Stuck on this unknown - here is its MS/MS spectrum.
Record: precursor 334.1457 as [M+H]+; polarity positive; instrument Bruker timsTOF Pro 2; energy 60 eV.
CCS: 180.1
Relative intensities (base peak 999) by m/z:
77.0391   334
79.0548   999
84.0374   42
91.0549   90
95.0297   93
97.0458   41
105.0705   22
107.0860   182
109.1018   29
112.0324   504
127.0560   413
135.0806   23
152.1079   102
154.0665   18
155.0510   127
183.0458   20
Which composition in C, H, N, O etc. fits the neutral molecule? C18H20FNO4
Structure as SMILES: c1cc(OC)c(F)cc1C(NC(=O)C1CC2C=CC1CC2)C(=O)O
